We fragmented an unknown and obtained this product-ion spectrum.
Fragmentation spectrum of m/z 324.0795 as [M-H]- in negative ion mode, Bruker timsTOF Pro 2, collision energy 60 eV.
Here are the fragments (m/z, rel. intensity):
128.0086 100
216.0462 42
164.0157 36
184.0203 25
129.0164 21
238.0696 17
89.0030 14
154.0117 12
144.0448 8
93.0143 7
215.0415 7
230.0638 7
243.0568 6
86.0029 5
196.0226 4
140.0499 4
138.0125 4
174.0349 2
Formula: C14H13F2N3O4
Smiles: c1(C(=O)N2CCC(c3n[nH]c(=O)o3)CC2)ccc(F)c(O)c1F
